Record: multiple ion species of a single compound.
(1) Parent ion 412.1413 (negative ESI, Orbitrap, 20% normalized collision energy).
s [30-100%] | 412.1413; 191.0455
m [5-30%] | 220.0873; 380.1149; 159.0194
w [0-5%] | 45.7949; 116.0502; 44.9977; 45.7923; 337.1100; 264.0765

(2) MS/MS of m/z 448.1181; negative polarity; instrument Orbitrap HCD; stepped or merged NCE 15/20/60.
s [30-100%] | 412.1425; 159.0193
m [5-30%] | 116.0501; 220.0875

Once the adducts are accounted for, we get 413.1486 from 412.1413 as [M-H]-; 413.1487 from 448.1181 as [M+Cl]-.
FORMULA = C23H19N5O3
FRAGMENTS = from the [M-H]- precursor, 380.1149 C22H14N5O2-; 220.0873 C14H10N3-; 191.0455 C9H7N2O3-; 159.0194 C8H3N2O2-
SMILES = COC(=O)Nc1ccc(NC(=O)c2cn(-c3ccccc3)nc2-c2cccnc2)cc1
